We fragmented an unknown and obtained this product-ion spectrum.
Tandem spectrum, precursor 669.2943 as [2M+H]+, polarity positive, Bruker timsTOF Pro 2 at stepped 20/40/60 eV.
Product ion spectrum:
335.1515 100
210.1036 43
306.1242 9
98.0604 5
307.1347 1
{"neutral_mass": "334.1430", "precursor_ion": "C38H37N8O4+", "fragments": "335.1515 C19H19N4O2+; 306.1242 C18H16N3O2+; 210.1036 C13H12N3+; 98.0604 C5H8NO+", "formula": "C19H18N4O2", "smiles": "O=C1CCC(C(=O)Nc2ccc(-n3ncc4ccccc43)cc2)CN1", "name": "N-[4-(1H-indazol-1-yl)phenyl]-6-oxopiperidine-3-carboxamide"}
